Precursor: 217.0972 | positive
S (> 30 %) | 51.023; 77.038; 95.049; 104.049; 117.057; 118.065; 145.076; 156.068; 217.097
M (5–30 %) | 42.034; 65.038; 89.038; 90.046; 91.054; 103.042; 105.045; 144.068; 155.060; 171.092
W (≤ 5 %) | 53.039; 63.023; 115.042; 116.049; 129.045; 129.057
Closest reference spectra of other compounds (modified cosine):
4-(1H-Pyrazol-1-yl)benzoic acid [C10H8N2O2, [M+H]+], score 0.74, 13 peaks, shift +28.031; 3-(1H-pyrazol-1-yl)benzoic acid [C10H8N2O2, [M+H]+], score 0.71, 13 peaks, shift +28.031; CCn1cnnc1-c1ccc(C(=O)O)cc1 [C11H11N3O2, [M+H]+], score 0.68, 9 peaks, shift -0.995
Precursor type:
[M+H]+
Formulas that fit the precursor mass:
C12H12N2O2 (+0.2 ppm), C9H16ClF3 (+3.1 ppm), C7H15F3N2S (-4.1 ppm), C7H13ClN6 (+4.2 ppm)
What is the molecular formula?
C12H12N2O2
Fragment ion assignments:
171.092 C11H11N2+; 156.068 C10H8N2+; 155.060 C10H7N2+; 145.076 C9H9N2+; 144.068 C9H8N2+; 105.045 C6H5N2+; 77.038 C6H5+
Anyone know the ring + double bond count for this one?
8
Structure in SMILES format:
CC(C(=O)O)n1ccnc1-c1ccccc1
What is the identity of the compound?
2-(2-phenyl-1H-imidazol-1-yl)propanoic acid
MS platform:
Orbitrap ID-X, MSn scans merged into one pseudo-MS2
Energy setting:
merged NCE 20/40/45/60
